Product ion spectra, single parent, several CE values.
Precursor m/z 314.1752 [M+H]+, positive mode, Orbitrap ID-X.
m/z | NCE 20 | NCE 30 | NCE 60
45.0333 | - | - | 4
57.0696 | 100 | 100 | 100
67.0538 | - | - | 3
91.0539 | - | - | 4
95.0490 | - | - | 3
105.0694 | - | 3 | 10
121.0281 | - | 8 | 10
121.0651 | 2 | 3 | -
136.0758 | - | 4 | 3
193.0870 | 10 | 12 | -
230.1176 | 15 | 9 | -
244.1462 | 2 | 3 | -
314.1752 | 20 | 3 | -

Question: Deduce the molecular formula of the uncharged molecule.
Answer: C19H23NO3
Question: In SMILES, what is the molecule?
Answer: CC(C)(C)C(=O)Nc1ccccc1OCCOc1ccccc1
